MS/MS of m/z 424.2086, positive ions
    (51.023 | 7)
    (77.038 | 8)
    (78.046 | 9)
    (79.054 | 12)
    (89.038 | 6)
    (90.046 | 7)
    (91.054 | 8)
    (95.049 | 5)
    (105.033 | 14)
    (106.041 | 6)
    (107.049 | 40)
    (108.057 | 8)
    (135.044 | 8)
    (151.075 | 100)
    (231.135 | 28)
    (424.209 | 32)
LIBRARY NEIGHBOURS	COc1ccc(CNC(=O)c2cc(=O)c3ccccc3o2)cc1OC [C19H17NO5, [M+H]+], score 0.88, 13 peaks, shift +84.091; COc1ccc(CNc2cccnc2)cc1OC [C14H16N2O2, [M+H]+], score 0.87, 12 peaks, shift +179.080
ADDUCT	[M+H]+
CANDIDATE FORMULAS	C21H25N7O3 (-1.3 ppm), C11H31FN7O7P (+1.6 ppm), C18H31F2N3O4S (+2.3 ppm), C18H34FN3O3S2 (-2.9 ppm), C19H24F3N7O (+4.4 ppm); 55 CHNOPSFCl formulas within 5 ppm
FORMULA	C21H25N7O3
FRAGMENTS	231.135 C11H15N6+, 151.075 C9H11O2+, 135.044 C8H7O2+, 108.057 C7H8O+, 107.049 C7H7O+, 105.033 C7H5O+, 79.054 C6H7+, 78.046 C6H6+
RDBE	13
SMILES	COc1ccc(CNC(=O)N2CC3CN(c4ccc5nncn5n4)CC3C2)cc1OC
INSTRUMENT	Orbitrap ID-X, MSn scans merged into one pseudo-MS2
COLLISION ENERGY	merged NCE 20/40/45/60
